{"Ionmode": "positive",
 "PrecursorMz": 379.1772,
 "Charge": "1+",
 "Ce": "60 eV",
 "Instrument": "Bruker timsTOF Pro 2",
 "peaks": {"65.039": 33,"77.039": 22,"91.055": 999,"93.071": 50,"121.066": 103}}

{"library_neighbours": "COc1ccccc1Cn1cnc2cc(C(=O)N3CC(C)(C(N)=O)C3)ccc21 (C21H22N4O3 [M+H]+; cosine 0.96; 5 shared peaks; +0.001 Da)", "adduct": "[M+H]+", "candidate_formulas": "C21H22N4O3 (+1.9 ppm), C26H22N2O (-8.7 ppm), C12H29F2N4O3PS (+8.8 ppm); 88 CHNOPSFCl formulas within 10 ppm", "formula": "C21H22N4O3", "precursor_ion": "C21H23N4O3+", "fragments": "121.066 C8H9O+; 93.071 C7H9+; 91.055 C7H7+; 65.039 C5H5+", "groups": "amide; methoxy; tertiary amine; benzene ring; piperazine", "smiles": "COc1ccccc1CN1CCN(C(=O)c2cccc(-c3nnco3)c2)CC1"}
